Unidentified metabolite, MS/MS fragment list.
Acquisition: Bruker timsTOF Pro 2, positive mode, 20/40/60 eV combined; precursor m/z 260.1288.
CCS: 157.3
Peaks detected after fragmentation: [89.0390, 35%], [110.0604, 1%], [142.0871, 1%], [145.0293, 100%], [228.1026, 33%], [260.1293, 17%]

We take [M+H]+, so the intact neutral weighs 260.1288 - 1.0073 = 259.1215 Da.
Formula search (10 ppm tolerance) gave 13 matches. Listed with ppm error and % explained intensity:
C8H17N7OS 0.0 ppm, 100%
C6H19FN5O3P +2.2 ppm, 99%
C15H17NO3 +2.6 ppm, 100%
C8H14FN7O2 +8.6 ppm, 100%
Fragment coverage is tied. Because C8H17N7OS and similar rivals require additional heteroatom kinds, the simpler C15H17NO3 is chosen (+2.6 ppm; RDBE 8).
Identify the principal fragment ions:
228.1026 C14H14NO2+, loss of methanol (CH4O)
145.0293 C9H5O2+, loss of C6H13NO
89.0390 C7H5+, loss of C8H13NO3
The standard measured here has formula C15H17NO3 and structure COC1CCCN(C(=O)c2cc3ccccc3o2)C1.
WARNING: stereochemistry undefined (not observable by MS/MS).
